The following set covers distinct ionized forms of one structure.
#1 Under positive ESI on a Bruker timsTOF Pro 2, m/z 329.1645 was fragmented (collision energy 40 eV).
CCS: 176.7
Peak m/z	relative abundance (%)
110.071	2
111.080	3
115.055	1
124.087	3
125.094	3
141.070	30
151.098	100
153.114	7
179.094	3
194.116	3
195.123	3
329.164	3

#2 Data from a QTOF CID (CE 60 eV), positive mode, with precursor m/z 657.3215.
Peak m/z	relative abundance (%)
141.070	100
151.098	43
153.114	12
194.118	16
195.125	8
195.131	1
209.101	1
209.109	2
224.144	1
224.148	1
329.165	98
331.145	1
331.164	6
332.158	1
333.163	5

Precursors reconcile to 328.1572 from 329.1645 as [M+H]+; 328.1571 from 657.3215 as [2M+H]+.
Formula	C14H24N4O3S
Fragments	from the [2M+H]+ precursor, 195.125 C9H15N4O+; 153.114 C7H13N4+; 151.098 C7H11N4+
Smiles	CCc1nnc2n1CCN(C(=O)CS(=O)(=O)CCC(C)C)C2
